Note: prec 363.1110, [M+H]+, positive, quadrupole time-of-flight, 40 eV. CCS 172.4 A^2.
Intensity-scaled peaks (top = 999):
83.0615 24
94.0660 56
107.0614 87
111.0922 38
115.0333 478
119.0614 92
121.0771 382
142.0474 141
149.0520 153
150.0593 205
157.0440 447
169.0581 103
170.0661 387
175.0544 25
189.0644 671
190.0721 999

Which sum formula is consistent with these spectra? C14H17F3N4O2S. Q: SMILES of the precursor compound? n1c(S(=O)(=O)Nc2ccccc2NCC(F)(F)F)cn(CC)c1C. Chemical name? 1-ethyl-2-methyl-N-{2-[(2,2,2-trifluoroethyl)amino]phenyl}-1H-imidazole-4-sulfonamide.
